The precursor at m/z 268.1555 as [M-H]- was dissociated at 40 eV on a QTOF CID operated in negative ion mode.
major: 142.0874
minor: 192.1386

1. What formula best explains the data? C14H23NO4
2. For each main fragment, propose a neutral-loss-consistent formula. 142.0874 C7H12NO2-
3. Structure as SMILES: COC1(CC(=O)N2CCCC(C)(C(=O)O)C2)CCC1
